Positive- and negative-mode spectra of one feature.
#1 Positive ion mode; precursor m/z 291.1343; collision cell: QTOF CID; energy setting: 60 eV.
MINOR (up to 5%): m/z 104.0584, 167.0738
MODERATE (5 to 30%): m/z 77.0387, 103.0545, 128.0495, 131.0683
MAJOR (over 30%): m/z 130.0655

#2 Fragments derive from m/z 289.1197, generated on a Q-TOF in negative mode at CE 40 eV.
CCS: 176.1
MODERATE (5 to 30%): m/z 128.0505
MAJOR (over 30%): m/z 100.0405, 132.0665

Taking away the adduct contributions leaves 290.1270 from 291.1343 as [M+H]+; 290.1270 from 289.1197 as [M-H]-.
Question: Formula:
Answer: C15H18N2O4
Question: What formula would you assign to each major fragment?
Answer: from the [M-H]- precursor, 132.0665 C5H10NO3-; 128.0505 C9H6N-; 100.0405 C4H6NO2-
Question: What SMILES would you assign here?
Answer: c1(CC(=O)NC(CCOC)C(=O)O)c[nH]c2ccccc12
